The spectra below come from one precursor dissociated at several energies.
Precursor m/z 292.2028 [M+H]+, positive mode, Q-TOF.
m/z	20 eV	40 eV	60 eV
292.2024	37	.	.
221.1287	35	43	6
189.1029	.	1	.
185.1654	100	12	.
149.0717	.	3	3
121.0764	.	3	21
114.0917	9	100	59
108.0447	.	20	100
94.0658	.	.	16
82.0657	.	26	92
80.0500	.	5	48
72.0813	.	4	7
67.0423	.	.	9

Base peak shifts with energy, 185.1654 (C10H21N2O+) first, then 108.0447 (C6H6NO+) at the top of the ramp.
{"formula": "C16H25N3O2", "smiles": "COC1CC(CN2CCCC2)N(C(=O)c2[nH]ccc2C)C1"}
